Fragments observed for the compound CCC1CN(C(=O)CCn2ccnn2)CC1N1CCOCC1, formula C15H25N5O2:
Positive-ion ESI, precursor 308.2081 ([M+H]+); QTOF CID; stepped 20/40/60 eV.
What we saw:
82.065	33
94.065	34
96.081	32
98.060	45
98.097	171
100.076	241
112.076	253
124.112	52
126.092	74
152.108	103
155.082	197
168.139	84
183.113	244
239.176	315
280.202	50
308.208	999
CCS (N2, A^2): 164.2
